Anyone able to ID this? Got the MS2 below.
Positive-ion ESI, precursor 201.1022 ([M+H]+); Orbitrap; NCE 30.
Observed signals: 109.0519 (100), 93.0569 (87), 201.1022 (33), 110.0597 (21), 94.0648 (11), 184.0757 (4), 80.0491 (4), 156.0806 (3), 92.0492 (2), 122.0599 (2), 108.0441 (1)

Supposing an [M+H]+ ion, M works out to 201.1022 - 1.0073 = 200.0949 Da.
Tolerance 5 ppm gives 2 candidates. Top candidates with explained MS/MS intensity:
C12H12N2O -0.2 ppm, 100%
C4H14ClFN6 -1.6 ppm, 46%
Evidence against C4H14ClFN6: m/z 110.0597 is matched only by C6H8NO+ from C12H12N2O.
Formula C12H12N2O matches the most product ion signal (-0.2 ppm, 8 rings plus double bonds).
Key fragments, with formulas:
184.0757 C12H10NO+, loss of ammonia (H3N)
110.0597 C6H8NO+, loss of C6H5N
109.0519 C6H7NO+, loss of C6H6N
94.0648 C6H8N+, loss of C6H5NO
93.0569 C6H7N+, loss of C6H6NO
80.0491 C5H6N+, loss of C7H7NO
Fragment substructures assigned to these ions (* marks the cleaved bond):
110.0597 *Nc1ccccc1O
109.0519 *Nc1ccccc1O
94.0648 *Cc1ccccn1
93.0569 *Cc1ccccn1
Pretty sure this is c1(O)ccccc1NCc1ccccn1 - formula checks out as C12H12N2O.
